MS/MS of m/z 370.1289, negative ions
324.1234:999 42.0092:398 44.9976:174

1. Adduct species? [M+HCOO]-
2. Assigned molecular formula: C14H20ClN5O2
3. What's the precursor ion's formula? C15H21ClN5O4-
4. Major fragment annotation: 324.1234 C14H19ClN5O2-
5. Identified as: 1-butyl-N-(3-chloro-4,5-dimethoxybenzyl)-1H-tetrazol-5-amine
6. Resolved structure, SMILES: CCCCn1nnnc1NCc1cc(Cl)c(OC)c(OC)c1
7. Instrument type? Orbitrap ID-X
8. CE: 20% (normalized)
